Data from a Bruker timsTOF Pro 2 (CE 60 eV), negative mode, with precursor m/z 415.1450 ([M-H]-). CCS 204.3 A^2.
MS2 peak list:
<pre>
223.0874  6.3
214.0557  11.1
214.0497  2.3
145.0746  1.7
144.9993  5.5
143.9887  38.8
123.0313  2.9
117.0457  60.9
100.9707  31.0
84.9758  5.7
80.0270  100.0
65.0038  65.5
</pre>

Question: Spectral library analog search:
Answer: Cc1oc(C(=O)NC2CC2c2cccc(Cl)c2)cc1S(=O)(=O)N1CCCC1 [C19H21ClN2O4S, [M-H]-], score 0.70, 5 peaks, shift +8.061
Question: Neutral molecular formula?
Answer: C20H24N4O4S
Question: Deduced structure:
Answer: CCn1c(CNC(=O)c2cc(S(=O)(=O)N3CCCC3)c(C)o2)nc2ccccc21
